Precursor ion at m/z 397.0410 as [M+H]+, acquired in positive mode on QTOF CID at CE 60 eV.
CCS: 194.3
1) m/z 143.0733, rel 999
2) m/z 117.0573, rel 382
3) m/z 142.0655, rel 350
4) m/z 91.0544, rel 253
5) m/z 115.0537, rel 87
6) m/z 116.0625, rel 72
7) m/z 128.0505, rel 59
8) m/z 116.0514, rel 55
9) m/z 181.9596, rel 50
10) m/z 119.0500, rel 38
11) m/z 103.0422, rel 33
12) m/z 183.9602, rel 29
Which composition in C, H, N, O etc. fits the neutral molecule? C17H13BrN6O. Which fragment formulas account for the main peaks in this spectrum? 91.0544 C7H7+. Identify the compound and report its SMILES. c1(C)ccc(-c2nc(Cn3nnc(-c4ccc(Br)cc4)n3)no2)cc1.
